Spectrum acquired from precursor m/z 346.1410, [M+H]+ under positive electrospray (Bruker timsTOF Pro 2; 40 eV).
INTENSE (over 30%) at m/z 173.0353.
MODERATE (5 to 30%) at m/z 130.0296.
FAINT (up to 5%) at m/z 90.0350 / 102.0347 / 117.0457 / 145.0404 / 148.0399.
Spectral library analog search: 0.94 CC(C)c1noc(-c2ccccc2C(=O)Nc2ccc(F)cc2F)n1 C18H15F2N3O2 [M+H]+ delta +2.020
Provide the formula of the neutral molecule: C17H19N3O5
Total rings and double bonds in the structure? 10
Can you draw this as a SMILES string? CC(C)c1noc(-c2ccccc2C(=O)N2CCOC(C(=O)O)C2)n1
Record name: 4-{2-[3-(propan-2-yl)-1,2,4-oxadiazol-5-yl]benzoyl}morpholine-2-carboxylic acid
